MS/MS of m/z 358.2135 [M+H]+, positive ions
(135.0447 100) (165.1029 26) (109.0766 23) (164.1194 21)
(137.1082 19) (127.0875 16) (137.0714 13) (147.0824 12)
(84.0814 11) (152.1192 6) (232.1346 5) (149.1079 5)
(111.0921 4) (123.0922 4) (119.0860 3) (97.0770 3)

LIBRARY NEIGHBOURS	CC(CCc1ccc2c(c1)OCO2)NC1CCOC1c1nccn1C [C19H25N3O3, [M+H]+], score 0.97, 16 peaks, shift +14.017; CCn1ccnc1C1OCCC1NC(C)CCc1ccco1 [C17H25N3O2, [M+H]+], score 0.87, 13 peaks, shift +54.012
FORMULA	C20H27N3O3
DIAGNOSTIC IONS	135.0447 = methylenedioxybenzyl or methoxybenzoyl
GROUPS	secondary amine; benzene ring; imidazole
SMILES	CCn1ccnc1C1OCCC1NC(C)CCc1ccc2c(c1)OCO2
NAME	(2S,3S)-N-[4-(1,3-dioxaindan-5-yl)butan-2-yl]-2-(1-ethyl-1H-imidazol-2-yl)oxolan-3-amine
INSTRUMENT	Bruker timsTOF Pro 2
COLLISION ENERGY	40 eV
CCS	178.8
